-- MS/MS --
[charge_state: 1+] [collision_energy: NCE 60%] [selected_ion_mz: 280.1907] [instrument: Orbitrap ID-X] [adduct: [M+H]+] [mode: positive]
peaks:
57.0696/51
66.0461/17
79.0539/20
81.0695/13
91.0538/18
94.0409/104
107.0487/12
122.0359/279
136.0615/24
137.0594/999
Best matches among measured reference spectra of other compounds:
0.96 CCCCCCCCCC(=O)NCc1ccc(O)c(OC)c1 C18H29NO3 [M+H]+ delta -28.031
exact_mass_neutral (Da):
279.1834
Which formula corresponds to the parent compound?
C16H25NO3
Assign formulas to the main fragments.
137.0594 C8H9O2+, 122.0359 C7H6O2+, 94.0409 C6H6O+, 57.0696 C4H9+
Which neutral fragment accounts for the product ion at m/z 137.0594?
C8H17NO
What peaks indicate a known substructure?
57.0696 = butyl cation
Class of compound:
Benzenoids / Phenols
Compound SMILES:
CCCCCCCC(=O)NCc1ccc(O)c(OC)c1
Q: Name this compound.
N-vanillyloctanamide
